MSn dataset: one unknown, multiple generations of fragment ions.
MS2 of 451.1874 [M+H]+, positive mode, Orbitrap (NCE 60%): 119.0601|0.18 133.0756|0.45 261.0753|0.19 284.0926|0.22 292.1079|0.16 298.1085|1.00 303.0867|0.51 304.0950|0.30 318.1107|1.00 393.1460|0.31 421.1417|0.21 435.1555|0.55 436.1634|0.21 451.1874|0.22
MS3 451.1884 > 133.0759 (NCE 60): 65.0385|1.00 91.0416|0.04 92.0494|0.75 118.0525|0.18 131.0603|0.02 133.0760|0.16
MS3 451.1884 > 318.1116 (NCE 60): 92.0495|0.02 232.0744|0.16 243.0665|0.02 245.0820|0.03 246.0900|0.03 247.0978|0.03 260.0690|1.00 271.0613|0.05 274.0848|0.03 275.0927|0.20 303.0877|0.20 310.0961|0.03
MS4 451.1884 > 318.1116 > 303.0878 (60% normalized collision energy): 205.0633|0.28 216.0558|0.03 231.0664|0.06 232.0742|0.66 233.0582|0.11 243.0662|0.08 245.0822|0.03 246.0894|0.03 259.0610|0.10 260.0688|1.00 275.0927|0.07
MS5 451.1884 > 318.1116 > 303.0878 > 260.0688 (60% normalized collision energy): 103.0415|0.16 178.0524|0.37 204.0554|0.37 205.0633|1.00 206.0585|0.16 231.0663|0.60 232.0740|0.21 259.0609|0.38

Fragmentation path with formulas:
C26H23N6O2+ -(C18H14N4O2)-> C8H9N2+
C26H23N6O2+ -(C8H9N2)-> C18H14N4O2+ -(CH3)-> C17H11N4O2+
Q: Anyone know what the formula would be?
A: C26H22N6O2
Q: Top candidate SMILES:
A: Nc1c(-c2nc3ccccc3n2C)c2nc3ccccc3nc2n1-c1cc(OC)cc(OC)c1
